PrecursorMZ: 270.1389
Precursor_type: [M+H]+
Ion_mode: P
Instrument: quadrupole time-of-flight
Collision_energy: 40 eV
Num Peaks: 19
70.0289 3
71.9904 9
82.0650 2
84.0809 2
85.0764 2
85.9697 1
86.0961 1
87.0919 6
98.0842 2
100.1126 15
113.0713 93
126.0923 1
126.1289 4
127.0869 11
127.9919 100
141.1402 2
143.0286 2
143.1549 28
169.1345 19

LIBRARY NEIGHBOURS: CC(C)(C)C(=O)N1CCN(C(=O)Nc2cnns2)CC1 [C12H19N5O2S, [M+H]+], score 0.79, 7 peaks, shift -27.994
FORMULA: C11H19N5OS
FRAGMENTS: 169.1345 C9H17N2O+; 143.1549 C8H19N2+; 127.9919 C3H2N3OS+; 113.0713 C5H9N2O+; 100.1126 C6H14N+
SMILES: CC(C)C1CN(C)CCN1C(=O)Nc1cnns1
